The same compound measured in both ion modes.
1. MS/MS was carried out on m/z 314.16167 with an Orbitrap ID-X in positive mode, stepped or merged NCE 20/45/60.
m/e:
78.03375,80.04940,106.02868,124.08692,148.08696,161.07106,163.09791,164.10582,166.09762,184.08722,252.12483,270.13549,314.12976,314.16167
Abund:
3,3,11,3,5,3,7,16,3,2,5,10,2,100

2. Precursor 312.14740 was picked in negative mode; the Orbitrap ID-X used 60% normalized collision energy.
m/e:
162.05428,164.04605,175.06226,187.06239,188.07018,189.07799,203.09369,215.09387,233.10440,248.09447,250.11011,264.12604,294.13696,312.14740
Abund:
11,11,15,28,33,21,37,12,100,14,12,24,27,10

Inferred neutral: 313.1544 from 314.16167 as [M+H]+, 313.1547 from 312.14740 as [M-H]-
Q: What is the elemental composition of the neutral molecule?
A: C16H19N5O2
Q: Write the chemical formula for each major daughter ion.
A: from the [M+H]+ precursor, 270.13549 C14H16N5O+, 164.10582 C8H12N4+, 163.09791 C8H11N4+, 148.08696 C8H10N3+, 106.02868 C6H4NO+
Q: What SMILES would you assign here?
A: C1COCCN1c1nc(C)c(NC(=O)c2ccncc2)c(C)n1
